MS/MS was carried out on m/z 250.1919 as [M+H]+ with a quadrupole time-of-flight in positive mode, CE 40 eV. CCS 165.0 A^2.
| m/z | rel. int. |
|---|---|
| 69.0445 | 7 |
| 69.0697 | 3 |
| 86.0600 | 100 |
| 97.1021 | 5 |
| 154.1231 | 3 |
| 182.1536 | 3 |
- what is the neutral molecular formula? C14H23N3O
- What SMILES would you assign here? C(NC(=O)C(C)Cn1ccnc1)C1(CC)CCC1
